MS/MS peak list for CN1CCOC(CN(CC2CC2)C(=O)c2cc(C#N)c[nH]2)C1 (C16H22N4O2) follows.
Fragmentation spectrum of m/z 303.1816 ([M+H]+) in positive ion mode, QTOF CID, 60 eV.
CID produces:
119.0241(1.00) C6H3N2O+
114.0915(0.75) C6H12NO+
88.0759(0.49) C4H10NO+
91.0287(0.41) C5H3N2+
70.0653(0.39) C4H8N+
72.0806(0.38) C4H10N+
112.0757(0.37) C6H10NO+
100.0746(0.32) C5H10NO+
